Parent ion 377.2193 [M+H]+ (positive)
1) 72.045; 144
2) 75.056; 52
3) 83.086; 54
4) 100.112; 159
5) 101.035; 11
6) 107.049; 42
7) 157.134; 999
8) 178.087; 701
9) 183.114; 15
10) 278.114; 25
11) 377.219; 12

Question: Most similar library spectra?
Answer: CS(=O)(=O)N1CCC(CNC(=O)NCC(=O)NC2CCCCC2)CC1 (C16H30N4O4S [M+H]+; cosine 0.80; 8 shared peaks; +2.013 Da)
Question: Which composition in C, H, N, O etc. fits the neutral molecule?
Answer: C19H28N4O4
Question: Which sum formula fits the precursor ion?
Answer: C19H29N4O4+
Question: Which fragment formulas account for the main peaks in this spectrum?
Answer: 178.087 C10H12NO2+; 157.134 C8H17N2O+; 100.112 C6H14N+
Question: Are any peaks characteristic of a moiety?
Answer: 107.049 = hydroxybenzyl
Question: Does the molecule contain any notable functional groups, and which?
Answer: amide, urea, benzene ring
Question: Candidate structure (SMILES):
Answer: CNC(=O)COc1ccc(CNC(=O)NCC(=O)NC2CCCCC2)cc1
Question: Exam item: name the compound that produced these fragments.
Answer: 2-{4-[({[(cyclohexylcarbamoyl)methyl]carbamoyl}amino)methyl]phenoxy}-N-methylacetamide
Question: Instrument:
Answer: Bruker timsTOF Pro 2
Question: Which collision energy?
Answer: stepped 20/40/60 eV
Question: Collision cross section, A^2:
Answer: 186.5
